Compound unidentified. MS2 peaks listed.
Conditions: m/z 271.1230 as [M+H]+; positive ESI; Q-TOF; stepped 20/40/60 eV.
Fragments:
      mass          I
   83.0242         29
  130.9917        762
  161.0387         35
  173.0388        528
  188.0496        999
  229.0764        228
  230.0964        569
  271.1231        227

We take [M+H]+, so the intact neutral weighs 271.1230 - 1.0073 = 270.1157 Da.
Formula: C11H18N4O2S, +2.5 ppm, RDBE 5 (one of 22 candidates at 10 ppm).
Candidate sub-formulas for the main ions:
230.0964 C9H16N3O2S+, loss of C2H3N
229.0764 C8H13N4O2S+, loss of propene (C3H6)
188.0496 C6H10N3O2S+, loss of C5H9N
173.0388 C6H9N2O2S+, loss of C5H10N2
161.0387 C5H9N2O2S+, loss of C6H10N2
130.9917 C3H3N2O2S+, loss of C8H16N2
Cleavage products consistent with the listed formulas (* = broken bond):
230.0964 *CN(CC)S(=O)(=O)c1cnn(C(C)C)c1
229.0764 *n1cc(S(=O)(=O)N(CC)CCC#N)cn1
173.0388 *S(=O)(=O)c1cnn(C(C)C)c1
161.0387 *S(=O)(=O)N(CC)CCC#N
This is N-(2-cyanoethyl)-N-ethyl-1-(propan-2-yl)-1H-pyrazole-4-sulfonamide (C11H18N4O2S): CCN(CCC#N)S(=O)(=O)c1cnn(C(C)C)c1
